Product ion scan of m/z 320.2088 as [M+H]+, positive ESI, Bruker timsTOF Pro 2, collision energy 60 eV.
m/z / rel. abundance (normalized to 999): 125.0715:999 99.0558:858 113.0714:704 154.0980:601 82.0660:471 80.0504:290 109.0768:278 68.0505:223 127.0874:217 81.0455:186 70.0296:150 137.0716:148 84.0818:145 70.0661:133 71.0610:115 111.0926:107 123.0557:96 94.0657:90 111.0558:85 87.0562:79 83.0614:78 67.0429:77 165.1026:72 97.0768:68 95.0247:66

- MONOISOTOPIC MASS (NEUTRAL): 319.2008
- Neutral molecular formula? C16H25N5O2
- Top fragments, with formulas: 125.0715 C6H9N2O+; 113.0714 C5H9N2O+; 99.0558 C4H7N2O+
- Give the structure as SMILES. CCn1cc(C2OCCC2CN2CC(N3CCNC3=O)C2)cn1
